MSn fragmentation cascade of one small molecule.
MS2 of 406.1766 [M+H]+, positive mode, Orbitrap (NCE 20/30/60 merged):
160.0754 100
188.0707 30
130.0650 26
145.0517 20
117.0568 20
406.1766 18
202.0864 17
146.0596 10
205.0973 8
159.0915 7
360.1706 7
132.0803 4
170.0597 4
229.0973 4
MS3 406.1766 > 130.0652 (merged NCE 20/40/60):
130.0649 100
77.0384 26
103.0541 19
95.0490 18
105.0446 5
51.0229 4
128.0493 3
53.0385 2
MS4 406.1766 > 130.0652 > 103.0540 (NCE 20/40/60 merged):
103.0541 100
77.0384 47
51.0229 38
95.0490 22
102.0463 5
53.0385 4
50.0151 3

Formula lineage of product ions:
C23H24N3O4+ -(C14H16N2O4)-> C9H8N+ -(CHN)-> C8H7+
- Molecular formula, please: C23H23N3O4
- Output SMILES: [nH]1cc(CC(NC(=O)CCn2ccc3cc(OC)ccc32)C(=O)O)c2ccccc12
